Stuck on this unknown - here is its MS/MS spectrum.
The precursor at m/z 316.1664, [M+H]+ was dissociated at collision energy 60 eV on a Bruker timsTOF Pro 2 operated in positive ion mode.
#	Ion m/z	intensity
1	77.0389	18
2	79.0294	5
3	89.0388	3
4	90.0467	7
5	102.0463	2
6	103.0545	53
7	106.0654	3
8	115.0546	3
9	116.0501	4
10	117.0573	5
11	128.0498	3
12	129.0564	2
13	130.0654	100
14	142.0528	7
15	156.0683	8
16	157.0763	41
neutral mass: 315.1583
diagnostic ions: 77.0389 = phenyl
formula: C17H21N3O3
groups: alcohol; methoxy; tertiary amine; benzene ring; pyrrolidine
smiles: COC1CC(CO)N(Cc2ccc(Oc3cnccn3)cc2)C1
